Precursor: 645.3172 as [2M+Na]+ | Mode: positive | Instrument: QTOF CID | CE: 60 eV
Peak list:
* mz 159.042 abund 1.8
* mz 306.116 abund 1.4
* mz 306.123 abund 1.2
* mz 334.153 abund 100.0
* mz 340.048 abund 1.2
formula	C18H21N3O2
precursor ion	C36H42N6NaO4+
fragments	334.153 C18H21N3NaO2+
groups	amide; methoxy; benzene ring
smiles	c1ccc(OC)c(C2(CNC(=O)c3cnc(C)cn3)CCC2)c1
